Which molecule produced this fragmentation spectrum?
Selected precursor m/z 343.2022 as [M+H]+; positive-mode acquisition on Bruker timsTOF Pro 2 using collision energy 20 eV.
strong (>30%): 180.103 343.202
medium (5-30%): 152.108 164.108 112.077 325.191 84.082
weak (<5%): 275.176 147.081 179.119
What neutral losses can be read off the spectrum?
H2O (water) to 325.191
Determine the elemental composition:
C20H26N2O3
Resolved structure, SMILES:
COc1cccc(C2(NC(=O)C3CCCN(C(=O)C4CC4)C3)CC2)c1
